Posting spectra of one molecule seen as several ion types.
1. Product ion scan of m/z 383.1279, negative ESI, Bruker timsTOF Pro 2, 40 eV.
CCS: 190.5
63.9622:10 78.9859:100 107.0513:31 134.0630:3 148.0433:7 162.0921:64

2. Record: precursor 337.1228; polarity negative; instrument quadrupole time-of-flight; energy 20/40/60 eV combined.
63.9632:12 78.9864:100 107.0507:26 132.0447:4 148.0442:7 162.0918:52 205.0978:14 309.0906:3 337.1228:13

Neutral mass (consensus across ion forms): 338.1297 from 383.1279 as [M+HCOO]-; 338.1301 from 337.1228 as [M-H]-
Molecular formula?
C16H22N2O4S
Peak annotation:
from the [M+HCOO]- precursor, 162.0921 C10H12NO-, 148.0433 C5H10NO2S-, 107.0513 C7H7O-, 78.9859 CH3O2S-, 63.9622 O2S-
SMILES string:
Cc1cccc2c1OCCC2NC(=O)N1CCC(S(C)(=O)=O)C1
Assigned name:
3-methanesulfonyl-N-[(4S)-8-methyl-3,4-dihydro-2H-1-benzopyran-4-yl]pyrrolidine-1-carboxamide
